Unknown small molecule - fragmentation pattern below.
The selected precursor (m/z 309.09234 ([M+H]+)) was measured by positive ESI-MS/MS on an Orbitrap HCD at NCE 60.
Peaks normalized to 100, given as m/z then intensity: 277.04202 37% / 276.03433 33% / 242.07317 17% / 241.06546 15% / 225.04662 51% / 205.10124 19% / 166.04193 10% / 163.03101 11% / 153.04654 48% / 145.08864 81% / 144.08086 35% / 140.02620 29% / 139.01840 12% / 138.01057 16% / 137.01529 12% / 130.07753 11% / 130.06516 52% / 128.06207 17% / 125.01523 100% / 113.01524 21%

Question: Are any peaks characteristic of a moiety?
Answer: 125.01523 = chlorobenzyl
Question: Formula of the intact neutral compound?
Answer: C16H18Cl2N2
Question: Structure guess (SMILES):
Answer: CC(N)(c1ccc(Cl)cc1)C(C)(N)c1ccc(Cl)cc1
